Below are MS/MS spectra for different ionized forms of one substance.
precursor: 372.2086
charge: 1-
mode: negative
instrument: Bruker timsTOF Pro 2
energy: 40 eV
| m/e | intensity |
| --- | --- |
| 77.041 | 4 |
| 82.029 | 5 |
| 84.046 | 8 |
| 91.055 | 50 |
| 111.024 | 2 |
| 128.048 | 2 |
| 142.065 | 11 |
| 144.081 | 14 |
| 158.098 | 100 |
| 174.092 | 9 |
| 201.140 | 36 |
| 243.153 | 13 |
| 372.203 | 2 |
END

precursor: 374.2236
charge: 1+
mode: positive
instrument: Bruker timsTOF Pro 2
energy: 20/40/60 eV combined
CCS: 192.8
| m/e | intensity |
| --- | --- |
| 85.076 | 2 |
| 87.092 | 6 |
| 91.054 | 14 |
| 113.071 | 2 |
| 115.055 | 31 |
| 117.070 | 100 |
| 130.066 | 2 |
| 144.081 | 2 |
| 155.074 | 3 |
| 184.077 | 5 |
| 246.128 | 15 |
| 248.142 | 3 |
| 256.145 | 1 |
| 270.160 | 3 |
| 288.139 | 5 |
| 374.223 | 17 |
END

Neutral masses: 373.2159 from 372.2086 as [M-H]-, 373.2163 from 374.2236 as [M+H]+.
Question: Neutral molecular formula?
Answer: C24H27N3O
Question: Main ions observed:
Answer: from the [M+H]+ precursor, 184.077 C12H10NO+; 117.070 C9H9+; 115.055 C9H7+; 91.054 C7H7+; 87.092 C4H11N2+
Question: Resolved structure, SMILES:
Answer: O=C(CCc1c[nH]c2ccccc12)N1CCN(CC=Cc2ccccc2)CC1
